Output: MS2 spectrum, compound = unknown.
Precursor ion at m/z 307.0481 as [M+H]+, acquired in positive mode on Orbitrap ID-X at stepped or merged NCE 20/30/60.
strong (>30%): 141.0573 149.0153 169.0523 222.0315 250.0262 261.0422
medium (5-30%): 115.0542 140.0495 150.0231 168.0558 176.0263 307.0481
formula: C14H11ClN2O4
class: Amino acids, peptides, and analogues
name: Vadadustat
smiles: O=C(O)CNC(=O)c1ncc(-c2cccc(Cl)c2)cc1O
